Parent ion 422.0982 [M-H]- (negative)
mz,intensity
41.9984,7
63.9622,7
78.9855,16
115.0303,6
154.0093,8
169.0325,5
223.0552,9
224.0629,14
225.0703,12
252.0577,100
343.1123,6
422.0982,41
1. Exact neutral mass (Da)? 423.1053
2. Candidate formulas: C14H20ClF2N7O2S (-0.2 ppm), C22H18FN3O3S (+0.4 ppm), C10H18F5N9S2 (+1.9 ppm), C21H23ClFNO3S (-3.9 ppm), C19H17ClF3N5O (-4.5 ppm); 109 CHNOPSFCl formulas within 5 ppm
3. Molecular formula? C22H18FN3O3S
4. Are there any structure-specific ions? 41.9984 = cyanate
5. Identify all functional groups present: amide; sulfone; benzene ring; imidazole; aryl fluoride
6. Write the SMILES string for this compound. Cc1ccc(S(C)(=O)=O)cc1C(=O)Nc1ccc(-c2nc3c(F)cccc3[nH]2)cc1
7. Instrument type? Orbitrap ID-X, MSn scans merged into one pseudo-MS2
8. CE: merged NCE 20/40/45/60
